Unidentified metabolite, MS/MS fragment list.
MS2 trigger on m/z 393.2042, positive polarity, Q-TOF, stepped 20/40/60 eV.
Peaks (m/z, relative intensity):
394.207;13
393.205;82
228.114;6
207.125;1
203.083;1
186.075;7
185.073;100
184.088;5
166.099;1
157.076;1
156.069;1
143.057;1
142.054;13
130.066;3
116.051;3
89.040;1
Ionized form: [M+H]+. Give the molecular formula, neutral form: C21H24N6O2. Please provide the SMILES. COc1cc(C)nc(N2CCN(C(=O)c3cc(C)n(-c4ccccc4)n3)CC2)n1.
